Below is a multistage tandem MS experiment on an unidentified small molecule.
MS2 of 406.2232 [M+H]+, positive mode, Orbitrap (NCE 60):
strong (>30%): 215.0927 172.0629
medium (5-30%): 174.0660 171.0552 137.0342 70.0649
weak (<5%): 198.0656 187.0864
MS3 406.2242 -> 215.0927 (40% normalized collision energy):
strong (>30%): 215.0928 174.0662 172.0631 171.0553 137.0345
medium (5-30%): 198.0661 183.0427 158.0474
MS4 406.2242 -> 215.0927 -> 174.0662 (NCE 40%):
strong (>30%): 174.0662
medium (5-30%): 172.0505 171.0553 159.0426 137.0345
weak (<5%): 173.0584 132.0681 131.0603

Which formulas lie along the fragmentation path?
C23H28N5O2+ -(C12H17NO)-> C11H11N4O+ -(C2H3N)-> C9H8N3O+
Formula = C23H27N5O2
Smiles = O=C(Nc1ccc(-n2nc(C)cc2C)nc1)N1CCCC1Cc1cccc(OC)c1
